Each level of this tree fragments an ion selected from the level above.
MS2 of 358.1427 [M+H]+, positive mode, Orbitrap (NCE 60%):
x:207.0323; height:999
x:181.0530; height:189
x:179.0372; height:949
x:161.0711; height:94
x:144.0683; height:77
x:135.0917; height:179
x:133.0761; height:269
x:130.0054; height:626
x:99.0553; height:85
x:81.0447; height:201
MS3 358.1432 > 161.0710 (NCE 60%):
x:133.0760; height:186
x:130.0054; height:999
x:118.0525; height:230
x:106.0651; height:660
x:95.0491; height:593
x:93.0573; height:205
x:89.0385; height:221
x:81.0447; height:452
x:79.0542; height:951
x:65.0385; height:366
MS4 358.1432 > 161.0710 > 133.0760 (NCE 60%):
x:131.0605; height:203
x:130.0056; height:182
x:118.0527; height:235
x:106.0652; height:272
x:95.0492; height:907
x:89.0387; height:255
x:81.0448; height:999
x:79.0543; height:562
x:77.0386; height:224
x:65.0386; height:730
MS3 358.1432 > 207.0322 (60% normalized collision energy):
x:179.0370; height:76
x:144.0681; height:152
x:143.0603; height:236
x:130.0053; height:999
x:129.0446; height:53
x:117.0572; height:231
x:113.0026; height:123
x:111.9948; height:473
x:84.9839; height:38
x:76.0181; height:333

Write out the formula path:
C18H21ClN5O+ -(C9H12ClN3)-> C9H9N2O+ -(CO)-> C8H9N2+
C18H21ClN5O+ -(C8H13N3)-> C10H8ClN2O+
1. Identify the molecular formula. C18H20ClN5O
2. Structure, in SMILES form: CCc1nc2ccc(Cl)cn2c1C(=O)N1CCCC(c2ccn[nH]2)C1
